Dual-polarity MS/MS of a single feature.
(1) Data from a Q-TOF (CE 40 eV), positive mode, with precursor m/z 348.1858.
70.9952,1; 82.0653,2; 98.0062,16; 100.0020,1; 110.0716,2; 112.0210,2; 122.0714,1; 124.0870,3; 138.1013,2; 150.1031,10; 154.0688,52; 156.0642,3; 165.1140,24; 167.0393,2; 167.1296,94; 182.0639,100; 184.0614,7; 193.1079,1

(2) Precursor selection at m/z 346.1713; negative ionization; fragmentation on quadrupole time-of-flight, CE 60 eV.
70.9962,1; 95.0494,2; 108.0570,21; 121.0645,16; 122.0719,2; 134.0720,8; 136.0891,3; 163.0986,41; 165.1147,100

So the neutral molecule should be 347.1785 from 348.1858 as [M+H]+; 347.1786 from 346.1713 as [M-H]-.
Q: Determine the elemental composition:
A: C17H25N5OS
Q: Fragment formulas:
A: from the [M-H]- precursor, 165.1147 C8H13N4-, 163.0986 C8H11N4-, 134.0720 C7H8N3-, 108.0570 C5H6N3-
Q: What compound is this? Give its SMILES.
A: Cc1nc(C2CCN(C(=O)Cc3csc(C(C)(C)C)n3)CC2)n[nH]1
